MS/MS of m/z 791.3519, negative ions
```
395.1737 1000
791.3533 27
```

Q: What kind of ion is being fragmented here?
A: [2M-H]-
Q: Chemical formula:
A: C21H24N4O4
Q: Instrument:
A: Bruker timsTOF Pro 2
Q: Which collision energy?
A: 20 eV
Q: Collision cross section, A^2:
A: 272.4
